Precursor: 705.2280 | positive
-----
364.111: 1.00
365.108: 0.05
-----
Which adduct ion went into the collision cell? [2M+Na]+
exact_mass_neutral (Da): 341.1198
Which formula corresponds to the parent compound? C18H19N3O2S
Which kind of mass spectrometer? Bruker timsTOF Pro 2
CE: 40 eV
CCS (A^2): 252.4
